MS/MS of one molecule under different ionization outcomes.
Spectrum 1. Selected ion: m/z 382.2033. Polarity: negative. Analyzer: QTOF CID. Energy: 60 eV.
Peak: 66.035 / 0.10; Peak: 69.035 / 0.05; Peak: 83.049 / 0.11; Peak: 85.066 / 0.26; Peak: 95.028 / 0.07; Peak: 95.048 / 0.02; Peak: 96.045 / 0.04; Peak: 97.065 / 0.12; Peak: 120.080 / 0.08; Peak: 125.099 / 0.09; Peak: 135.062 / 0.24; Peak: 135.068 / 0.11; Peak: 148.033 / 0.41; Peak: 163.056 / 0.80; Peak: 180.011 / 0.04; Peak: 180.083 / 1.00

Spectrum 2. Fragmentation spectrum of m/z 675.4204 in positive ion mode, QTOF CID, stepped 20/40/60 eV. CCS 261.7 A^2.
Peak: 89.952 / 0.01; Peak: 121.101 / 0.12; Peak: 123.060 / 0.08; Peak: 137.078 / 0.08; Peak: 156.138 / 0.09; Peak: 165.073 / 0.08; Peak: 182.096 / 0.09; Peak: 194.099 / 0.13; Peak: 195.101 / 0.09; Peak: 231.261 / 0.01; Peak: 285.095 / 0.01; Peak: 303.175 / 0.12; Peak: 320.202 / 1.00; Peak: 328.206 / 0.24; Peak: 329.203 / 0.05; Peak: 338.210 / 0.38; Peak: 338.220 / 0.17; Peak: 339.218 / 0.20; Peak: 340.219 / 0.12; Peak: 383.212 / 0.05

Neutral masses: 337.2051 from 382.2033 as [M+HCOO]-, 337.2066 from 675.4204 as [2M+H]+.
- Which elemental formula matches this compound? C19H28FNO3
- Assign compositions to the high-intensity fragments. from the [M+HCOO]- precursor, 180.083 C10H11FNO-, 163.056 C10H8FO-, 148.033 C9H5FO-, 135.062 C9H8F-, 85.066 C5H9O-
- Structural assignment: CC(CC(=O)NCC(C)(C)C1(O)CCOCC1)c1ccc(F)cc1
